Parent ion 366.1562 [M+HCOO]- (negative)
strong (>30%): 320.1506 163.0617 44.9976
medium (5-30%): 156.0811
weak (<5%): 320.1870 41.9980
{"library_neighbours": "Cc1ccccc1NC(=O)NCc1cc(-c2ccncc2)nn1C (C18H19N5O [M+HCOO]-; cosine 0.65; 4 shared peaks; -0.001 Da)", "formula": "C18H19N5O", "fragments": "320.1506 C18H18N5O-, 163.0617 C7H7N4O-, 156.0811 C11H10N-", "smiles": "O=C(NCCNc1ncccn1)C(c1ccccc1)n1cccc1", "instrument": "Orbitrap ID-X", "collision_energy": "NCE 15"}
